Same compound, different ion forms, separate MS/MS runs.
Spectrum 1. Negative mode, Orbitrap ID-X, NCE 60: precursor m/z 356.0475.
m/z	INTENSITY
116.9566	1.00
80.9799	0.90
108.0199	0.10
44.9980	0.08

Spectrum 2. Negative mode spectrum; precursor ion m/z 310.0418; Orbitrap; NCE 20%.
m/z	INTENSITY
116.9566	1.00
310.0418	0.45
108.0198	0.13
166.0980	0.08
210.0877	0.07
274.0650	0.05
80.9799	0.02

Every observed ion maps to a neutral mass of 311.0493 from 356.0475 as [M+HCOO]-, 311.0491 from 310.0418 as [M-H]-.
- Elemental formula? C13H14ClN3O2S
- Major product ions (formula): from the [M+HCOO]- precursor, 116.9566 C4H2ClS-, 108.0199 C4H2N3O-, 80.9799 C4HS-
- What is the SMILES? c1nn(CC2CCCO2)cc1NC(=O)c1ccc(Cl)s1
